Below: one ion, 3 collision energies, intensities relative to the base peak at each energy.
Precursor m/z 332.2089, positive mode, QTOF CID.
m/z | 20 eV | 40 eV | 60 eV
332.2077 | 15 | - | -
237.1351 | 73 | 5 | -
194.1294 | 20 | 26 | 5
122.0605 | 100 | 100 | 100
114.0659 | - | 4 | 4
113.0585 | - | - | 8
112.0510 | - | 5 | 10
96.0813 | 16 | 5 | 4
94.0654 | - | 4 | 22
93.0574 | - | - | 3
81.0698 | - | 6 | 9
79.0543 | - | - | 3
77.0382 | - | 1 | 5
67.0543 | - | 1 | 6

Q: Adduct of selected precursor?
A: [M+H]+
Q: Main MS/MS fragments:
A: 237.1351 C11H17N4O2+, 194.1294 C10H16N3O+, 122.0605 C7H8NO+, 112.0510 C4H6N3O+, 96.0813 C6H10N+, 94.0654 C6H8N+
Q: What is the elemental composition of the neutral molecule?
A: C17H25N5O2
Q: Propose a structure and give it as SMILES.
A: Cc1ccc(C(=O)NC2CCCCC2Cc2n[nH]c(=O)n2C)n1C
